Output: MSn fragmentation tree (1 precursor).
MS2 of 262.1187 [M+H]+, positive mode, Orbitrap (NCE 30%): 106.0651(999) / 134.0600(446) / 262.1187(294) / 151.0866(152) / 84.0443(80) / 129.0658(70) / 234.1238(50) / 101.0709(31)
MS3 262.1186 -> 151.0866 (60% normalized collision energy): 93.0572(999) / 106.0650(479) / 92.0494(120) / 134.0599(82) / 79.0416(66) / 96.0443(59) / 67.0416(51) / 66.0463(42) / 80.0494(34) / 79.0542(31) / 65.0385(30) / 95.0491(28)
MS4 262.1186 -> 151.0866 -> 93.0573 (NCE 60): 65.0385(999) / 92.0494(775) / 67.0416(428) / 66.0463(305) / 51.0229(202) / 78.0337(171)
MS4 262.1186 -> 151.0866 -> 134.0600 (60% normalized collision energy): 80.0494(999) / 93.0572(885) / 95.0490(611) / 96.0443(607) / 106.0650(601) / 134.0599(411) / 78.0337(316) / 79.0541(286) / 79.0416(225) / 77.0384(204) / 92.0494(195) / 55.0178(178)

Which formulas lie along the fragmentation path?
C13H16N3O3+ -(C5H5NO2)-> C8H11N2O+ -(C2H4NO)-> C6H7N+
C13H16N3O3+ -(C5H5NO2)-> C8H11N2O+ -(H3N)-> C8H8NO+
Q: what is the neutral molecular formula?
C13H15N3O3
Inferred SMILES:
O=C1CCC(NC(=O)CCc2cccnc2)C(=O)N1
